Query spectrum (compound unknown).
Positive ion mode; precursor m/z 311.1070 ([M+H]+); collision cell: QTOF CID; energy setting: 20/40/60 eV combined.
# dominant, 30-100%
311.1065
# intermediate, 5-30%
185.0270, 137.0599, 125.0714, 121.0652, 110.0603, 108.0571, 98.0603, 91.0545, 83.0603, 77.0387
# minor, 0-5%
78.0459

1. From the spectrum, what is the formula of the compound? C14H18N2O4S
2. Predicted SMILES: COc1ccc(S(=O)(=O)NCc2oc(C)nc2C)c(C)c1
